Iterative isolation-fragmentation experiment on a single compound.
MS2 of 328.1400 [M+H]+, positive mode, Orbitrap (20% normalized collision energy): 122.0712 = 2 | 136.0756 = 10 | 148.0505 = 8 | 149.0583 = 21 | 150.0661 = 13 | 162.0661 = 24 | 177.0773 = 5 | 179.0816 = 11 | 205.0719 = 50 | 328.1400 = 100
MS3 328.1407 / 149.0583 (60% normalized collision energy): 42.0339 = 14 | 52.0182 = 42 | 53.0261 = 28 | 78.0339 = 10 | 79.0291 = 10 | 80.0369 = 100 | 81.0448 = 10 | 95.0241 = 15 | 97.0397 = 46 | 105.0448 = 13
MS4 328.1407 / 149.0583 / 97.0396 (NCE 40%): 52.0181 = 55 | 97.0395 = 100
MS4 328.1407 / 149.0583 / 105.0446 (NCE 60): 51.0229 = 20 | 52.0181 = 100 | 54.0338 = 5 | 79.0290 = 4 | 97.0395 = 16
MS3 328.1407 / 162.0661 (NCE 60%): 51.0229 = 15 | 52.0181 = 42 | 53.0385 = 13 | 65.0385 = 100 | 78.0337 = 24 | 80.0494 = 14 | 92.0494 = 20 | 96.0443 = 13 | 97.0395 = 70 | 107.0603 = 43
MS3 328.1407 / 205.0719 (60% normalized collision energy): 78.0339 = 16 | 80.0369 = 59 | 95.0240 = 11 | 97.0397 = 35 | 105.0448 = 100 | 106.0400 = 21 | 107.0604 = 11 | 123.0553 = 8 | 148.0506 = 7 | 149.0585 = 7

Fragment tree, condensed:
C16H18N5O3+, minus C9H11N2O2 gives C7H7N3O+, minus C3H2N gives C4H5N2O+
C16H18N5O3+, minus C9H11N2O2 gives C7H7N3O+, minus CH2NO gives C6H5N2+
C16H18N5O3+, minus C8H10N2O2 gives C8H8N3O+
C16H18N5O3+, minus C7H9NO gives C9H9N4O2+
FORMULA	C16H17N5O3
SMILES	CC1(c2cnccn2)NC(=O)N(Cc2noc3c2CCCC3)C1=O
